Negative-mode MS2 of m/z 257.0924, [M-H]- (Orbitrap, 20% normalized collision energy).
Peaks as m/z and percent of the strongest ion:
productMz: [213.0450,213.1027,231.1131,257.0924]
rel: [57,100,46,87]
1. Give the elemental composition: C14H14N2O3
2. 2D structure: O=C(O)c1ccc2c(=O)n3c(nc2c1)CCCCC3
